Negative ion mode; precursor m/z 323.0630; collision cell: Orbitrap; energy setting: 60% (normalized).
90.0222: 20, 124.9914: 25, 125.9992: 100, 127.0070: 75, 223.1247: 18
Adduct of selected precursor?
[M-H]-
Elemental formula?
C15H17ClN2O2S
Label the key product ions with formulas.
127.0070 C5H4ClN2-, 125.9992 C5H3ClN2-, 124.9914 C5H2ClN2-, 90.0222 C5H2N2-
Give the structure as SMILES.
Clc1ccc(NS(=O)(=O)c2c(C)c(C)cc(C)c2C)nc1
